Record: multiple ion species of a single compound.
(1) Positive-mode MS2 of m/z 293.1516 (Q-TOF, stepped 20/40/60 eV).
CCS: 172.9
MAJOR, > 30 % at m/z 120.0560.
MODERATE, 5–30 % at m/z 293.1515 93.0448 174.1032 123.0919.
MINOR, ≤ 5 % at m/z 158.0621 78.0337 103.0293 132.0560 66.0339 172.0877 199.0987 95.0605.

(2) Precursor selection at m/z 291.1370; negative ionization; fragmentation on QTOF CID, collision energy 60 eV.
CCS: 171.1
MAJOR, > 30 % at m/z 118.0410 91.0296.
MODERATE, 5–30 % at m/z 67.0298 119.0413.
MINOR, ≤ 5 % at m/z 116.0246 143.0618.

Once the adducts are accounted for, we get 292.1443 from 293.1516 as [M+H]+; 292.1443 from 291.1370 as [M-H]-.
1. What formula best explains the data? C16H16N6
2. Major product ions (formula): from the [M+H]+ precursor, 174.1032 C10H12N3+, 120.0560 C6H6N3+, 93.0448 C5H5N2+
3. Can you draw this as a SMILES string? CC(C)C(Nc1ccc(C#N)cn1)c1nnc2ccccn12
4. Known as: 6-[(2-methyl-1-{[1,2,4]triazolo[4,3-a]pyridin-3-yl}propyl)amino]pyridine-3-carbonitrile
